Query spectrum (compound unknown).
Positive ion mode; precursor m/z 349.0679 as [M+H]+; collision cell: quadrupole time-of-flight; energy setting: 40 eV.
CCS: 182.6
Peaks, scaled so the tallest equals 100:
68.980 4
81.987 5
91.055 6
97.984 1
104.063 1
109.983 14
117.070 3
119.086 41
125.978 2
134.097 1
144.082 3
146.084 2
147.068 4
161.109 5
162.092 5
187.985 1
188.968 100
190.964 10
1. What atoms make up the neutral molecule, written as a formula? C16H16N2O3S2
2. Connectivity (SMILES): Cc1ccc(C)c(Cc2noc(-c3csc(S(C)(=O)=O)c3)n2)c1
